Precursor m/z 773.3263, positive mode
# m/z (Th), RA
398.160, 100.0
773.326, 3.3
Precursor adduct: [2M+Na]+. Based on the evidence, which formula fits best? C21H21N5O2. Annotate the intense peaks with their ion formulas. 398.160 C21H21N5NaO2+. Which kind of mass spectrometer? Bruker timsTOF Pro 2. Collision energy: 20 eV. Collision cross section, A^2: 272.8.
